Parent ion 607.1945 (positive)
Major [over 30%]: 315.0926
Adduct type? [2M+Na]+. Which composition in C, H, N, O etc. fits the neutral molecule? C15H14F2N2O2. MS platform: Bruker timsTOF Pro 2. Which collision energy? 20 eV. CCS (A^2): 223.4.
